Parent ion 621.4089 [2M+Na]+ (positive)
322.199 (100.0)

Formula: C16H29NO4
Instrument: Bruker timsTOF Pro 2
Collision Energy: 60 eV
Ccs: 247.3
